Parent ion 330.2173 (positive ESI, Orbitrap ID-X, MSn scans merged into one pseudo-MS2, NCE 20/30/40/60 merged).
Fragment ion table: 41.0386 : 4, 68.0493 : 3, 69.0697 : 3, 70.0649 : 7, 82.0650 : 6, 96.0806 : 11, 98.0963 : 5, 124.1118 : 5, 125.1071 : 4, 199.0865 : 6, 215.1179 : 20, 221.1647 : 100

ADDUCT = [M+H]+
FORMULA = C19H27N3O2
SMILES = Cc1cc(OCC2CCN(C3CCN(C4CC4)C3=O)CC2)ccn1
